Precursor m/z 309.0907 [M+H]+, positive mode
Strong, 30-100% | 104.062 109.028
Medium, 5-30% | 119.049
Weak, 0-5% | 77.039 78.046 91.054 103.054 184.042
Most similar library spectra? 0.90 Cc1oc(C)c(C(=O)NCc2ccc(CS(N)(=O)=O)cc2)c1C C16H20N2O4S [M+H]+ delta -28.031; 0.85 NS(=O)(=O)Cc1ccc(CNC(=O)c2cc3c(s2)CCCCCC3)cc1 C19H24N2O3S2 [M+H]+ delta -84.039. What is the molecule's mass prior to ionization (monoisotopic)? 308.0831. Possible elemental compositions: C14H16N2O4S (+1.1 ppm), C13H18ClFO5 (+2.4 ppm), C8H18F2N2O6S (-6.3 ppm); 64 CHNOPSFCl formulas within 10 ppm. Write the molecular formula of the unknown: C14H16N2O4S. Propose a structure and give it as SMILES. c1cc(CNC(=O)c2ccoc2C)ccc1CS(N)(=O)=O. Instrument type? Bruker timsTOF Pro 2. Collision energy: 40 eV. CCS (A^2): 171.5.
